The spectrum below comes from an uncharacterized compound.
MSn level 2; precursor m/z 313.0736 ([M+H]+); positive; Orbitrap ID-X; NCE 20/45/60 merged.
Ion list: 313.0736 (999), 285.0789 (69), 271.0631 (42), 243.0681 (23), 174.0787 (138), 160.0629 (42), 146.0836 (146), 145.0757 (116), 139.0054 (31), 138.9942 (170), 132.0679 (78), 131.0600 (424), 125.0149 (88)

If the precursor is [M+H]+, then M = 313.0736 - 1.0073 = 312.0663 Da.
32 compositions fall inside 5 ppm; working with C17H13ClN2O2 (-0.7 ppm; RDBE 12).
Key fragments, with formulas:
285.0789 C16H14ClN2O+, loss of carbon monoxide (CO)
174.0787 C10H10N2O+, loss of C7H4ClO
160.0629 C9H8N2O+, loss of C8H6ClO
146.0836 C9H10N2+, loss of C8H4ClO2
145.0757 C9H9N2+, loss of C8H5ClO2
138.9942 C7H4ClO+, loss of C10H10N2O
132.0679 C8H8N2+, loss of C9H6ClO2
131.0600 C8H7N2+, loss of C9H7ClO2
125.0149 C7H6Cl+, loss of C10H8N2O2; chlorobenzyl
Formula C17H13ClN2O2 - structure Cc1nc2ccccc2n(CC(=O)c2ccc(Cl)cc2)c1=O.
